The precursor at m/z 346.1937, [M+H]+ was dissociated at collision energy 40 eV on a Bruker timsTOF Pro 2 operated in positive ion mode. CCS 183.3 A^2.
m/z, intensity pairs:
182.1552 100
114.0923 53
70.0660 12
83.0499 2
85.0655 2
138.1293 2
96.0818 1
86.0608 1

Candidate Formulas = C19H27N3OS (-3.1 ppm), C19H24FN3O2 (+3.4 ppm), C15H30ClF2NO3 (-5.2 ppm), C12H21F2N9O (+7.9 ppm), C24H24FN (-8.3 ppm); 38 CHNOPSFCl formulas within 10 ppm
Formula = C19H24FN3O2
Fragments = 182.1552 C11H20NO+, 114.0923 C6H12NO+, 70.0660 C4H8N+
Smiles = Fc1ccccc1-c1noc(CN(CC2CCCO2)C2CCCC2)n1
